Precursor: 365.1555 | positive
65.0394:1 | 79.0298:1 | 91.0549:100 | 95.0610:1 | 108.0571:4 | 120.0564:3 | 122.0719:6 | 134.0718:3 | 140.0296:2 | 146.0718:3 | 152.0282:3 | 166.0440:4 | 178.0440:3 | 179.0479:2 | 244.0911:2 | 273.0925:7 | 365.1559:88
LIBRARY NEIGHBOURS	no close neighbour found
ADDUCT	[M+H]+
FORMULA	C19H20N6S
FRAGMENTS	273.0925 C12H13N6S+; 122.0719 C6H8N3+; 91.0549 C7H7+
NEUTRAL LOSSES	C7H8 (toluene) to 273.0925
GROUPS	thioether; benzene ring; piperazine
SMILES	c1ccc(CSc2cncc(N3CCN(c4cnccn4)CC3)n2)cc1
INSTRUMENT	Bruker timsTOF Pro 2
COLLISION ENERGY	20/40/60 eV combined
CCS	174.9
